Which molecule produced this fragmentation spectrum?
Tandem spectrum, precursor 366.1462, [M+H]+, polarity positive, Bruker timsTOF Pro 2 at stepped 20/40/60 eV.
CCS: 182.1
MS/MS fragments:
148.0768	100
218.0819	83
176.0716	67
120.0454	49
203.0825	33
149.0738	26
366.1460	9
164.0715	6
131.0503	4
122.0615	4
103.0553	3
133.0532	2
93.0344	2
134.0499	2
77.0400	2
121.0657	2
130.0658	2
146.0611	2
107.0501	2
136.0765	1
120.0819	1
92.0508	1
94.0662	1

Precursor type [M+H]+; M(neutral) = 366.1462 - 1.0073 = 365.1389 Da.
Entry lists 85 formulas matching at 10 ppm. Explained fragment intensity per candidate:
C17H20FN3O5 +0.6 ppm, 100%
C18H24NO5P -0.8 ppm, 100%
C13H19N9O2S +1.9 ppm, 100%
C18H16FN7O -3.0 ppm, 100%
C20H19N3O4 +3.7 ppm, 100%
Fragment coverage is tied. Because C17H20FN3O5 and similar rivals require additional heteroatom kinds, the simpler C20H19N3O4 is chosen (+3.7 ppm; RDBE 13).
Consistent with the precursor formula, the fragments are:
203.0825 C11H11N2O2+, loss of C9H9NO2
176.0716 C10H10NO2+, loss of C10H10N2O2
164.0715 C9H10NO2+, loss of C11H10N2O2
149.0738 C8H9N2O+, loss of C12H11NO3
148.0768 C9H10NO+, loss of C11H10N2O3
131.0503 C9H7O+, loss of C11H13N3O3
120.0454 C7H6NO+, loss of C13H14N2O3
Substructure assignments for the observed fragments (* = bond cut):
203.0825 *CCc1nc(-c2ccccc2OC)no1
176.0716 *CN1C(=O)C(C)Oc2ccccc21
164.0715 *N1C(=O)C(C)Oc2ccccc21
Assigned: 4-{2-[3-(2-methoxyphenyl)-1,2,4-oxadiazol-5-yl]ethyl}-2-methyl-3,4-dihydro-2H-1,4-benzoxazin-3-one / C20H19N3O4 / COc1ccccc1-c1noc(CCN2C(=O)C(C)Oc3ccccc32)n1
